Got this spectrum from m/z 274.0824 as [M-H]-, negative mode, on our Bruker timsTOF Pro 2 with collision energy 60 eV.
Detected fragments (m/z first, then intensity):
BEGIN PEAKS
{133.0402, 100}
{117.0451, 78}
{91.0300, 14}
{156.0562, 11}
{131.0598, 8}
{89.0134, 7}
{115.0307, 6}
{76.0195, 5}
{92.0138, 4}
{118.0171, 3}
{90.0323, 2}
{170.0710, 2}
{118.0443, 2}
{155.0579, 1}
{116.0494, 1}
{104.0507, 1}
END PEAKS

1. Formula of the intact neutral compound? C13H13N3O4
2. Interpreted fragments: 156.0562 C9H6N3-, 133.0402 C7H5N2O-, 117.0451 C7H5N2-
3. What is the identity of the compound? 4-(5-cyano-6-methylpyridine-2-carbonyl)morpholine-3-carboxylic acid
4. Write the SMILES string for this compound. Cc1nc(C(=O)N2CCOCC2C(=O)O)ccc1C#N
